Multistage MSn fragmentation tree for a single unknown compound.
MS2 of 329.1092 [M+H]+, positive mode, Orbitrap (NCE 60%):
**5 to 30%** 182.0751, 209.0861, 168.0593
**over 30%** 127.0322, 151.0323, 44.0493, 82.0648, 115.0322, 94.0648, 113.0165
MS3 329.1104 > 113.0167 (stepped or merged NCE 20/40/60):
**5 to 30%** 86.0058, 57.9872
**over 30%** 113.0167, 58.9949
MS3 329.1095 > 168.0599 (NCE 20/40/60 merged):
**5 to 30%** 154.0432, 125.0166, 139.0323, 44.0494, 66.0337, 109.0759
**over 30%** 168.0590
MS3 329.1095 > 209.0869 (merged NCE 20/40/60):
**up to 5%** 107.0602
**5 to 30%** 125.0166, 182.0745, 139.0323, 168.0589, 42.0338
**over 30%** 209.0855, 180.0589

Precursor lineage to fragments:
C13H21N4O2S2+ -(C9H16N2O2S)-> C4H5N2S+
C13H21N4O2S2+ -(C6H11NO2S)-> C7H10N3S+
formula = C13H20N4O2S2
smiles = O=S(=O)(N1CCCC1)N1CC2CN(c3nccs3)CC2C1
